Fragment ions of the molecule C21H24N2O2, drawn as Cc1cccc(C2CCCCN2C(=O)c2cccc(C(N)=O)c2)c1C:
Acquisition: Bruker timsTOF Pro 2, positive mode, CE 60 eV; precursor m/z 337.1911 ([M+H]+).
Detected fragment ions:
75.023 (430), 91.055 (216), 92.050 (999), 103.018 (895), 119.086 (413), 120.045 (505), 143.086 (184), 148.040 (615)
CCS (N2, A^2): 180.8
